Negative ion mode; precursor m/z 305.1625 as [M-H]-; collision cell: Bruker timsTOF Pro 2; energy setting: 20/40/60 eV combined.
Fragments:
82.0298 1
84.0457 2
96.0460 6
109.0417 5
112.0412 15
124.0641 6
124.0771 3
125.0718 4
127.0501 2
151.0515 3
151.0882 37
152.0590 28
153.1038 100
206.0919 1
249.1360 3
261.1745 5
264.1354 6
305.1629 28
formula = C15H22N4O3
smiles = CCc1onc(C)c1NC(=O)N1CCCC2C(=O)N(C)CC21
